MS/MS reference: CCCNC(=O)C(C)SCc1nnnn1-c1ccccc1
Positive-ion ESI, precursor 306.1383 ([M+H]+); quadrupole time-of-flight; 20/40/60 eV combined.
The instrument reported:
#ProductMz,abundance
72.081,82
77.039,21
86.097,14
92.050,8
104.050,19
106.066,4
118.068,6
119.062,23
131.061,100
133.076,15
145.077,7
146.064,16
160.080,64
163.033,35
176.053,5
191.065,8
219.067,14
247.065,23
263.122,4
306.138,11
